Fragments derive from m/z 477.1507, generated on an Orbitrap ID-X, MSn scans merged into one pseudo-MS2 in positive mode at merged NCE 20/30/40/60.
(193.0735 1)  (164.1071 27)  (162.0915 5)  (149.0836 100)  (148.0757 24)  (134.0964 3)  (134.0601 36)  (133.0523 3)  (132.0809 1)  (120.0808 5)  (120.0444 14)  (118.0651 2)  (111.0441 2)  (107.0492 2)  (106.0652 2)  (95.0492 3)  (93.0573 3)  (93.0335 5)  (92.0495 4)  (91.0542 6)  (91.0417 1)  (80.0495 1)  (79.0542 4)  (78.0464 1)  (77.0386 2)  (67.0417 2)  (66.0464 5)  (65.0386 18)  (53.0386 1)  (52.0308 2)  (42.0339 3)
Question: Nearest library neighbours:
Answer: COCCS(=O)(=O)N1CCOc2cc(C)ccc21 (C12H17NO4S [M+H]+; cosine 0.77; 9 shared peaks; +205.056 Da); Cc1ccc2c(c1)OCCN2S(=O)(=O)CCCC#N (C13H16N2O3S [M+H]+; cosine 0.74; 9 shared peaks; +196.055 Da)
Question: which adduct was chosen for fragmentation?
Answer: [M+H]+
Question: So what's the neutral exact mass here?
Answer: 476.1431
Question: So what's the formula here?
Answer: C22H24N2O10
Question: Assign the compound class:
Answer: Organic acids and derivatives > Carboxylic acids and derivatives > Tetracarboxylic acids and derivatives
Question: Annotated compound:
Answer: BAPTA
Question: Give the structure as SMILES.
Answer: O=C(O)CN(CC(=O)O)c1ccccc1OCCOc1ccccc1N(CC(=O)O)CC(=O)O
